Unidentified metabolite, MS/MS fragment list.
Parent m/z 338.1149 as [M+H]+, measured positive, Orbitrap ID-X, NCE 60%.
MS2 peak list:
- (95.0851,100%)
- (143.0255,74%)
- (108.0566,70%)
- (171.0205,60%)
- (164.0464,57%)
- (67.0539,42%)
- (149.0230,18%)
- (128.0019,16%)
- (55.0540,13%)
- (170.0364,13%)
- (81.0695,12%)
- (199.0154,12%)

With [M+H]+ as the ion type, we get M = 338.1149 - 1.0073 = 337.1076.
Formula: C17H20ClNO4, -1.4 ppm, RDBE 8 (one of 35 candidates at 5 ppm).
Reading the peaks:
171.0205 C8H8ClO2+, loss of C9H13NO2
149.0230 C8H5O3+, loss of C9H16ClNO
143.0255 C7H8ClO+, loss of C10H13NO3
128.0019 C6H5ClO+, loss of C11H16NO3
95.0851 C7H11+, loss of C10H10ClNO4
67.0539 C5H7+, loss of C12H14ClNO4
55.0540 C4H7+, loss of C13H14ClNO4
Portions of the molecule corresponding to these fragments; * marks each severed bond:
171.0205 *c1ccc(C(*)C(=O)O)cc1Cl
143.0255 *c1ccc(OC)c(Cl)c1
128.0019 *Oc1ccc(*)cc1Cl
95.0851 *CC1=CCCCC1
Formula C17H20ClNO4 - structure COc1ccc(C(NC(=O)CC2=CCCCC2)C(=O)O)cc1Cl.
